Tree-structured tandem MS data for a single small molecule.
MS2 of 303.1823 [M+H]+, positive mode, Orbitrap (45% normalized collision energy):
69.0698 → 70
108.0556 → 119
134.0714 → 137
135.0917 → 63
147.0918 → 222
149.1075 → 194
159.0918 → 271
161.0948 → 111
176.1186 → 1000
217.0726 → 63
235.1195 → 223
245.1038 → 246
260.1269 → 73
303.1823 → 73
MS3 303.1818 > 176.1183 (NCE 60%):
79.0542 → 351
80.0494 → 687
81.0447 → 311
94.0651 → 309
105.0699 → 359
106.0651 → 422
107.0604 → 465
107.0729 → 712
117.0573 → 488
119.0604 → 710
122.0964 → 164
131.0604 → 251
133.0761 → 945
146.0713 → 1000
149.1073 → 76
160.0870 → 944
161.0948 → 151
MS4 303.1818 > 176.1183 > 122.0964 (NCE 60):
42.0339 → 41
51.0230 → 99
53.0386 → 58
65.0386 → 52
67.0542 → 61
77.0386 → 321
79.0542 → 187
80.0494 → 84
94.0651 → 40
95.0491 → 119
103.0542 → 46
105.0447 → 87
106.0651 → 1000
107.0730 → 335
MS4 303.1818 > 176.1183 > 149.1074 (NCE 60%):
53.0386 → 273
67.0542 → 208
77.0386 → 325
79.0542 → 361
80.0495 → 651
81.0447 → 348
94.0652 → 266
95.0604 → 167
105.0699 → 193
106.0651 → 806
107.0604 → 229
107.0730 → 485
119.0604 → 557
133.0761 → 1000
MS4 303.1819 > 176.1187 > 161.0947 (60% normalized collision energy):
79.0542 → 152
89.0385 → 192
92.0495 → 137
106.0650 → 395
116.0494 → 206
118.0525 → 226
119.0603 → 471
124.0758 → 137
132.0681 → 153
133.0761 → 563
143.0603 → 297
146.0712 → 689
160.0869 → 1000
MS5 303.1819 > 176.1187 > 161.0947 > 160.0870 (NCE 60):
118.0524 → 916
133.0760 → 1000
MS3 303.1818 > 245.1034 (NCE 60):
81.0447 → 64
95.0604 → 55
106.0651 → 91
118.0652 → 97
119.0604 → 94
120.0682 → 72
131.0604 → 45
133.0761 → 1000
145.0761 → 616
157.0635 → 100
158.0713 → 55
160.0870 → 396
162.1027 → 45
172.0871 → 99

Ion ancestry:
C16H23N4O2+ -(C6H9NO2)-> C10H14N3+ -(C2H2N2)-> C8H12N+
C16H23N4O2+ -(C6H9NO2)-> C10H14N3+ -(CHN)-> C9H13N2+
C16H23N4O2+ -(C6H9NO2)-> C10H14N3+ -(CH3)-> C9H11N3+ -(H)-> C9H10N3+
C16H23N4O2+ -(C4H10)-> C12H13N4O2+
{"formula": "C16H22N4O2", "smiles": "C=CC(C)(C)c1[nH]cnc1C=C1NC(=O)C(C(C)C)NC1=O", "name": "Aurantiamine", "main_genus": "Penicillium"}
